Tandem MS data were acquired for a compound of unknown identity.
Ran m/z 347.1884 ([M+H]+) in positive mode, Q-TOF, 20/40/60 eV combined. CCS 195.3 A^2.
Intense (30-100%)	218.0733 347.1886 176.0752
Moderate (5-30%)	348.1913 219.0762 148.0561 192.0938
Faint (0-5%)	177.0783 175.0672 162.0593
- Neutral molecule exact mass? 346.1805
- Based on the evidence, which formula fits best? C18H23FN4O2
- Number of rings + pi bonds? 9
- Functional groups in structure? methoxy; urea; benzene ring; imidazole; aryl fluoride
- Suggested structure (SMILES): COC1CCCCC1NC(=O)NCc1ccc(-n2ccnc2)c(F)c1
